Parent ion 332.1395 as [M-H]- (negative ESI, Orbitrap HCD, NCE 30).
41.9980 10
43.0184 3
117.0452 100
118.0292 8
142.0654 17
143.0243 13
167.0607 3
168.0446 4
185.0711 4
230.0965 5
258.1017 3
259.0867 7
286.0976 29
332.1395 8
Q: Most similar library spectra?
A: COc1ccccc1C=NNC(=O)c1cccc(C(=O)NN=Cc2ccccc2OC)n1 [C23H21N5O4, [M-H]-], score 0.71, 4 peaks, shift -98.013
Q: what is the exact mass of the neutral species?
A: 333.1477
Q: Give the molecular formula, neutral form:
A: C20H19N3O2
Q: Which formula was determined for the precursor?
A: C20H18N3O2-
Q: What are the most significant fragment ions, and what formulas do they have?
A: 286.0976 C18H12N3O-, 259.0867 C17H11N2O-, 168.0446 C11H6NO-, 143.0243 C8H3N2O-, 142.0654 C10H8N-, 118.0292 C7H4NO-, 117.0452 C7H5N2-, 41.9980 CNO-
Q: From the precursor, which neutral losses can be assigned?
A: C2H6O (ethanol) to 286.0976
Q: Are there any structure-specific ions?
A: 41.9980 = cyanate
Q: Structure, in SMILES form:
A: CCOc1ccccc1C=NNC(=O)c1cc2ccccc2nc1C
